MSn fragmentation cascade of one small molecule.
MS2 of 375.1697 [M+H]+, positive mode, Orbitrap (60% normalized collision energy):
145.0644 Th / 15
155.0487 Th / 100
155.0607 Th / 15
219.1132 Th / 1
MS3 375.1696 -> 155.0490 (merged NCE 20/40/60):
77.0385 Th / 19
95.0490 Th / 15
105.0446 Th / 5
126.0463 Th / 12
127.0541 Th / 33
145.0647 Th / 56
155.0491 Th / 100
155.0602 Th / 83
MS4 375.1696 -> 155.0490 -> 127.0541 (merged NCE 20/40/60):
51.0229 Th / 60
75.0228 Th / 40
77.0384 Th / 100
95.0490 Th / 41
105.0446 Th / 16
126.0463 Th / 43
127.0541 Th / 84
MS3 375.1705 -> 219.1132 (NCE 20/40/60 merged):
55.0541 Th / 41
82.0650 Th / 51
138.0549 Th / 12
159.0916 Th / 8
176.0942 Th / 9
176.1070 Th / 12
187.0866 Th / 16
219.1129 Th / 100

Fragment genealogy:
C23H23N2O3+ -(C12H16N2O2)-> C11H7O+ -(CO)-> C10H7+
C23H23N2O3+ -(C11H8O)-> C12H15N2O2+
Question: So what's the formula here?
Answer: C23H22N2O3
Question: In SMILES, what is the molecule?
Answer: c12ccccc1c(C(=O)Nc1ccc(N3CCCCC3=O)c(OC)c1)ccc2
